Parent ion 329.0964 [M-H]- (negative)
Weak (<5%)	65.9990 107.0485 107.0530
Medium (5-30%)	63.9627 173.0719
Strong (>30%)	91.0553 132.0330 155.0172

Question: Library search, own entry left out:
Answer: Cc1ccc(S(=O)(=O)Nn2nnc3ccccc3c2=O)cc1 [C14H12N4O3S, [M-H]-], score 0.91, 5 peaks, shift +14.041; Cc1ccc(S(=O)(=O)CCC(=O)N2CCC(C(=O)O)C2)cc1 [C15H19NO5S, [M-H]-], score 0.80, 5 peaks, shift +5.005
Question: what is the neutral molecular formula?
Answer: C17H18N2O3S
Question: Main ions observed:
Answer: 155.0172 C7H7O2S-, 132.0330 C7H4N2O-, 91.0553 C7H7-
Question: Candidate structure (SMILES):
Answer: Cc1ccc(S(=O)(=O)CCCn2ccc(C)c(C#N)c2=O)cc1
Question: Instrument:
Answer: Bruker timsTOF Pro 2
Question: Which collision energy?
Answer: 40 eV
Question: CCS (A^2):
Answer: 167.1
